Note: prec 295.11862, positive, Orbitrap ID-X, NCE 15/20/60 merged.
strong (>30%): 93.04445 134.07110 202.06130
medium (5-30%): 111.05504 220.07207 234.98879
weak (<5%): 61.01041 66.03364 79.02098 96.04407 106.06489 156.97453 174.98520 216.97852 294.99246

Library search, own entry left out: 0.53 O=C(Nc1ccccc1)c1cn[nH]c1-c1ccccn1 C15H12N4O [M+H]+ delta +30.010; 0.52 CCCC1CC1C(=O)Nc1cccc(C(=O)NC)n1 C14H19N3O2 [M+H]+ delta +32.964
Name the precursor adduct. [M+H]+
Molecular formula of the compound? C16H14N4O2
How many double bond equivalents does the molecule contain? 12
What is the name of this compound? DMT1 blocker 1
Proposed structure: Cc1[nH]n(-c2ccccn2)c(=O)c1C(=O)Nc1ccccc1
